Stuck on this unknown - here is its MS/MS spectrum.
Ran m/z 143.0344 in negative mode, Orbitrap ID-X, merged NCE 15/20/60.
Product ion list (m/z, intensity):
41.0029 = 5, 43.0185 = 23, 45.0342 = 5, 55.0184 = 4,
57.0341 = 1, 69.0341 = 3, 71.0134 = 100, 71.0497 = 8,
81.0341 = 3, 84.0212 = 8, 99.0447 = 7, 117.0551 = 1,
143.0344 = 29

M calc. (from [M-H]-): 143.0344 + 1.0073 = 144.0417 Da
Got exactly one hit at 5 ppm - C6H8O4, -4.0 ppm error, RDBE 3.
What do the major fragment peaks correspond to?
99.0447 C5H7O2-, loss of carbon dioxide (CO2)
84.0212 C4H4O2-, loss of C2H3O2
71.0497 C4H7O-, loss of C2O3
71.0134 C3H3O2-, loss of C3H4O2
45.0342 C2H5O-, loss of C4H2O3
43.0185 C2H3O-, loss of C4H4O3
41.0029 C2HO-, loss of C4H6O3
Substructure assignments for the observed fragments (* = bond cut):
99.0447 *C=CC(=O)OCC
84.0212 *C=CC(=O)OC*
71.0134 *C=CC(=O)O
How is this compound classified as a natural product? Fatty acids > Fatty esters > Wax monoesters
Has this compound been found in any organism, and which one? Vaccinium macrocarpon
What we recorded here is Monoethyl, with formula C6H8O4 and SMILES CCOC(=O)C=CC(=O)O.
Chiral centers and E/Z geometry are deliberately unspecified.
